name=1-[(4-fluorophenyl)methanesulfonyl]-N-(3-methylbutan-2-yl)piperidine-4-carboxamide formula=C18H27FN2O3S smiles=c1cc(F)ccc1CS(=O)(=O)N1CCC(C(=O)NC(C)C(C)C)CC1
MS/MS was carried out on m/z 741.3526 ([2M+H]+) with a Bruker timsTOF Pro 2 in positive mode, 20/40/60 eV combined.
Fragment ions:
Strong [above 30% of base peak] at m/z 109.045 / 227.122 / 371.180.
Medium [5-30%] at m/z 112.022 / 197.167 / 220.113.
CCS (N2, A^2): 274.6
